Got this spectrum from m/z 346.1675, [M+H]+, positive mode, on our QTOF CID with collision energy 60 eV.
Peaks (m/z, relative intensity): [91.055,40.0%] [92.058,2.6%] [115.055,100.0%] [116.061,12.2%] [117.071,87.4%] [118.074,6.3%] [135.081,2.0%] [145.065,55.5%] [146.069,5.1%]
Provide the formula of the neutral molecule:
C20H19N5O
Give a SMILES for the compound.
O=C(c1ccc2c(c1)CCC2)N1CCn2c(nnc2-c2cccnc2)C1
Any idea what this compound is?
3-[7-(2,3-dihydro-1H-indene-5-carbonyl)-5H,6H,7H,8H-[1,2,4]triazolo[4,3-a]pyrazin-3-yl]pyridine
